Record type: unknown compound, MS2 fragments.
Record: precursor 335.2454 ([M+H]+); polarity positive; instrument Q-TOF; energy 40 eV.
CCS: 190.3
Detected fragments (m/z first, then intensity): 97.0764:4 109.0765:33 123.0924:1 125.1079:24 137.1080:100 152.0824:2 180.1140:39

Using [M+H]+, the arithmetic 335.2454 - 1.0073 gives 334.2381 Da for M.
Mass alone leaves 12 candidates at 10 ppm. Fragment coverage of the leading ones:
C11H30N10S +1.7 ppm, 80%
C18H30N4O2 +3.7 ppm, 100%
C13H28F2N8 -7.1 ppm, 80%
C23H30N2 -8.3 ppm, 80%
The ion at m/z 180.1140 discriminates the candidates: C18H30N4O2 gives C9H14N3O+, while C23H30N2 offers no subformula.
Formula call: C18H30N4O2 | +3.7 ppm | RDBE 6
Diagnostic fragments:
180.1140 C9H14N3O+, loss of C9H17NO
137.1080 C8H13N2+, loss of C10H18N2O2
125.1079 C7H13N2+, loss of C11H18N2O2
109.0765 C6H9N2+, loss of C12H22N2O2
97.0764 C5H9N2+, loss of C13H22N2O2
Which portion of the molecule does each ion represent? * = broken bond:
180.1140 *C(=O)NCc1c(C)nn(CC)c1C
137.1080 *Cc1c(C)nn(CC)c1C
125.1079 *c1c(C)nn(CC)c1C
97.0764 *c1c(C)nn(*)c1C
Conclusion: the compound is CCOC1CC(NC(=O)NCc2c(C)nn(CC)c2C)C12CCC2, formula C18H30N4O2.
